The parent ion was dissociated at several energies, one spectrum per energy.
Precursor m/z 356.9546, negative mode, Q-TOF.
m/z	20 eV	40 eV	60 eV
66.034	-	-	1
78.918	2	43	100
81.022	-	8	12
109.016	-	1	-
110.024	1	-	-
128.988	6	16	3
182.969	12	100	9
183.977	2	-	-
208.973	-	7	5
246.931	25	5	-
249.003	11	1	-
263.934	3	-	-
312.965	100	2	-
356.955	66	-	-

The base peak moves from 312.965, C11H10BrN2O2S-, at the lowest energy to 78.918, Br-, at the highest.
Ion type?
[M-H]-
What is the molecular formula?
C12H11BrN2O4S
What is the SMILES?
C(=O)(O)c1cc(S(=O)(=O)Nc2ccc(Br)c(C)c2)c[nH]1
